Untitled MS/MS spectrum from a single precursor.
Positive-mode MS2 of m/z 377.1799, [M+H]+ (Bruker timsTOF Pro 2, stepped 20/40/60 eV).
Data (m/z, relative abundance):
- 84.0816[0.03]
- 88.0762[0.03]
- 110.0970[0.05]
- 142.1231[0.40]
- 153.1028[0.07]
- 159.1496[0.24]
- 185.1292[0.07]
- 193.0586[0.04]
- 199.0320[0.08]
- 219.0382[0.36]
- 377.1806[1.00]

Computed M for [M+H]+: 377.1799 - 1.0073 = 376.1726
88 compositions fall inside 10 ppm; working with C16H23F3N4O3 (+1.1 ppm; RDBE 6).
Diagnostic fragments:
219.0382 C8H6F3N2O2+, loss of C8H18N2O
193.0586 C7H8F3N2O+, loss of C9H16N2O2
185.1292 C9H17N2O2+, loss of C7H7F3N2O
159.1496 C8H19N2O+, loss of C8H5F3N2O2
153.1028 C8H13N2O+, loss of C8H11F3N2O2
142.1231 C8H16NO+, loss of C8H8F3N3O2
110.0970 C7H12N+, loss of C9H12F3N3O3
Bond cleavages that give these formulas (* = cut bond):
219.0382 *C(=O)Nc1cnc(C(F)(F)F)cc1OC
193.0586 *Nc1cnc(C(F)(F)F)cc1OC
185.1292 *C(=O)NC1CCN(CCOC)CC1
159.1496 *NC1CCN(CCOC)CC1
Answer: C16H23F3N4O3, COCCN1CCC(NC(=O)Nc2cnc(C(F)(F)F)cc2OC)CC1
